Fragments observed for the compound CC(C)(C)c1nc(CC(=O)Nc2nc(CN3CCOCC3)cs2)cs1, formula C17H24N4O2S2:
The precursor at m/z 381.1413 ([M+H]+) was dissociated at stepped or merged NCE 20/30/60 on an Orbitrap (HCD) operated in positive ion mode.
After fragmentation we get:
│ peak_mz │ abundance │
│ 98.0057 │ 8 │
│ 113.0166 │ 9 │
│ 116.0163 │ 10 │
│ 154.0685 │ 100 │
│ 182.0636 │ 9 │
│ 200.0851 │ 8 │
│ 294.0730 │ 37 │
│ 381.1410 │ 15 │
